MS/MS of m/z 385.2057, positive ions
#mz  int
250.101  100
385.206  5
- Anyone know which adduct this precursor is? [M+H]+
- MolecularFormula: C21H28N4OS
- Precursor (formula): C21H29N4OS+
- Fragment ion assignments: 250.101 C12H16N3OS+
- Which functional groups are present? amide; thioether; benzene ring; piperidine
- Identify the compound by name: N-(2-ethyl-6-methylphenyl)-2-((3-(3-methylpiperidin-1-yl)pyrazin-2-yl)thio)acetamide
- Candidate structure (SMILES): n1ccnc(SCC(=O)Nc2c(C)cccc2CC)c1N1CCCC(C)C1
- Instrument: Orbitrap ID-X
- CE: NCE 20
